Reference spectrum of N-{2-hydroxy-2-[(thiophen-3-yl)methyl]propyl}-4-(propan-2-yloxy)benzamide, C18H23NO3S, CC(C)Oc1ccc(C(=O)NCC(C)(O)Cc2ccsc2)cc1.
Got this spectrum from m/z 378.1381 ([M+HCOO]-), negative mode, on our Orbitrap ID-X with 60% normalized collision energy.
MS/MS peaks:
| m/z | rel. int. | ion |
|---|---|---|
| 234.1126 | 6 | C13H16NO3- |
| 191.0578 | 7 | C10H9NO3- |
| 120.0210 | 5 | C7H4O2- |
| 108.0210 | 3 |  |
| 97.0163 | 3 |  |
| 93.0339 | 3 | C6H5O- |
| 61.9877 | 12 |  |
| 44.9976 | 100 |  |
